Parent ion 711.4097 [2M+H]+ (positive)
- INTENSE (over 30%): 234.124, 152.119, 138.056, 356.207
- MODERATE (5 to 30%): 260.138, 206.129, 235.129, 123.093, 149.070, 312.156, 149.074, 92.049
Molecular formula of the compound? C19H25N5O2. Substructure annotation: amide, lactam, pyridine, imidazole. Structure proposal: CCN1C(=O)CC(C(=O)N(C)Cc2ccccn2)C1c1nccn1CC. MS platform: Bruker timsTOF Pro 2. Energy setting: 60 eV. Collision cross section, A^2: 249.9.
